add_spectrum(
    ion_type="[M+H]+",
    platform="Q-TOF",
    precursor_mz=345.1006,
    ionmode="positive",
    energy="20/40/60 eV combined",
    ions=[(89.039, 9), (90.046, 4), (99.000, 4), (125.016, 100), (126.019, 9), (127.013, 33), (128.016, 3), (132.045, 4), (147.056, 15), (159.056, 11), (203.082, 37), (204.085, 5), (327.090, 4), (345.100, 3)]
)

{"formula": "C18H17ClN2O3", "groups": "alcohol, benzene ring, aryl chloride", "smiles": "O=c1c2ccccc2cnn1CC(O)COCc1ccccc1Cl"}
